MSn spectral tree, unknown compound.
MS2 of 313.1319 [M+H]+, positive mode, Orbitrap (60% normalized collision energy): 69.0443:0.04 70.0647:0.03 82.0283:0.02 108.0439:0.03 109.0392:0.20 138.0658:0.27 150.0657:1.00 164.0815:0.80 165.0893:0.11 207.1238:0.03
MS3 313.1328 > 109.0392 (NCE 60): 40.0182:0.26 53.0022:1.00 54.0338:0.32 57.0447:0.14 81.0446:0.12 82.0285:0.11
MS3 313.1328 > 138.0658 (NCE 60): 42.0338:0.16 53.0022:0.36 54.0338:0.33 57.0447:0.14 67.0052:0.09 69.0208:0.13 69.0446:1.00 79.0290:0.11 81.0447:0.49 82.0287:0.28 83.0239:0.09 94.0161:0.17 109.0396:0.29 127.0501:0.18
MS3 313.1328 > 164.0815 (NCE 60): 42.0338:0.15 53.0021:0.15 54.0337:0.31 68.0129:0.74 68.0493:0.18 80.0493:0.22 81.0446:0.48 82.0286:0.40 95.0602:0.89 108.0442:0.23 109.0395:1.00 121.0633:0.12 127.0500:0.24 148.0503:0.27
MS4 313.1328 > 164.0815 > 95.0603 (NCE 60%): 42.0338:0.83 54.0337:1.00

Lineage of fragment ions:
C13H21N4O3S+ -(C8H16N2O2S)-> C5H5N2O+
C13H21N4O3S+ -(C7H13NO2S)-> C6H8N3O+
C13H21N4O3S+ -(C5H11NO2S)-> C8H10N3O+ -(C3H3NO)-> C5H7N2+
Formula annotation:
C13H20N4O3S
Deduced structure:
COc1ccnc(N2CC(CN(C)S(=O)(=O)C3CC3)C2)n1
